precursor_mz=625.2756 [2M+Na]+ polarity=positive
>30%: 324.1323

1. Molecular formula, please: C16H19N3O3
2. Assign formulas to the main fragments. 324.1323 C16H19N3NaO3+
3. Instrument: Bruker timsTOF Pro 2
4. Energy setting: 40 eV
5. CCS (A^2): 245.7
